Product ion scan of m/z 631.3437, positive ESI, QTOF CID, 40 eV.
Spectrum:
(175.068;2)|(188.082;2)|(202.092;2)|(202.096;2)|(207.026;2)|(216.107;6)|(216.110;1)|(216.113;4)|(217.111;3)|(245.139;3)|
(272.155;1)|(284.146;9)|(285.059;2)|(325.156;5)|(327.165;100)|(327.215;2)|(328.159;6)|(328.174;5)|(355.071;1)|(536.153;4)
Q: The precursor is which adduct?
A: [2M+Na]+
Q: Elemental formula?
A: C13H20N8O
Q: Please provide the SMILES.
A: COCc1n[nH]c(C2CN(c3nnnn3C)CC2C2CC2)n1
